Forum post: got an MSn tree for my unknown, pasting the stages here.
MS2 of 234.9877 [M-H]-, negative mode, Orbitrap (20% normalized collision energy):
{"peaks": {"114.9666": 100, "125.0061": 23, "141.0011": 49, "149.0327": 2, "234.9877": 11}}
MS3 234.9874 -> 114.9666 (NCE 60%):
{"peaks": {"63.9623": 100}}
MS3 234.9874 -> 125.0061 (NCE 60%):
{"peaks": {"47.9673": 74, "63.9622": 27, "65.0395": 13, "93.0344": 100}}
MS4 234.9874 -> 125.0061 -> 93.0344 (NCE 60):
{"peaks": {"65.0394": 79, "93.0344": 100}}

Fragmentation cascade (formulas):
C8H5F2O4S- -(C7H4O2)-> CHF2O2S-
C8H5F2O4S- -(C2F2O3)-> C6H5OS- -(S)-> C6H5O-
- Identify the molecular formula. C8H6F2O4S
- SMILES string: O=C(O)c1cccc(S(=O)(=O)C(F)F)c1
